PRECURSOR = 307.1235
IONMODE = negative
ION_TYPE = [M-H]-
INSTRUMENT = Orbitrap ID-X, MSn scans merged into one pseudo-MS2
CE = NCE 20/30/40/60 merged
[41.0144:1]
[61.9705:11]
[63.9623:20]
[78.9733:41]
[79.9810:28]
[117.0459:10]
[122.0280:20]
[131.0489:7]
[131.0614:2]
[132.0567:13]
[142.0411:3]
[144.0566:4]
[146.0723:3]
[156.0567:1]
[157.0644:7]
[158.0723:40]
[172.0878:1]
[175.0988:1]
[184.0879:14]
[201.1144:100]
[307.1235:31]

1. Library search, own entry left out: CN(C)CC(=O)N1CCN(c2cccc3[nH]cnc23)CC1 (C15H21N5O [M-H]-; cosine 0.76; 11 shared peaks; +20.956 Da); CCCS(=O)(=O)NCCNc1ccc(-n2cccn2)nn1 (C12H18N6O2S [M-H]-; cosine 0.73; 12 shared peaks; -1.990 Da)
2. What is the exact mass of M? 308.1307
3. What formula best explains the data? C14H20N4O2S
4. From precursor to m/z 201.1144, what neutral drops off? C3H6O2S
5. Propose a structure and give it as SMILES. CCCS(=O)(=O)N1CCN(c2nc3ccccc3[nH]2)CC1
